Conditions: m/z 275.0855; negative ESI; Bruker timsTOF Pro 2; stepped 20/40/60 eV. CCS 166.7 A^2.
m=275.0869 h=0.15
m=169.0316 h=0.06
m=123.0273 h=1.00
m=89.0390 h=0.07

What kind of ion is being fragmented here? [M-H]-. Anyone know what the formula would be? C14H16N2O2S. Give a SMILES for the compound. Cc1noc(C)c1CNC(=O)c1sccc1C1CC1.
